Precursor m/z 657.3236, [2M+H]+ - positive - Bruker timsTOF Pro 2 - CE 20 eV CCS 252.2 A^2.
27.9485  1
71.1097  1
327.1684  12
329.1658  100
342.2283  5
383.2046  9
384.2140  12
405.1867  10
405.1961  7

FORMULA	C14H24N4O3S
